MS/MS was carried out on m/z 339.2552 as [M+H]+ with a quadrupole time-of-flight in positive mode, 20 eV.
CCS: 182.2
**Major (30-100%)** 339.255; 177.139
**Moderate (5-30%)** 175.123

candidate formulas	C21H30N4 (+2.6 ppm), C15H32F2N4O2 (-4.2 ppm), C20H34O4 (+6.5 ppm); 15 CHNOPSFCl formulas within 10 ppm
formula	C21H30N4
precursor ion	C21H31N4+
fragments	177.139 C11H17N2+, 175.123 C11H15N2+
smiles	CC(C)c1cccc(CN(C)CC2CCN(C)C2c2cccnc2)n1
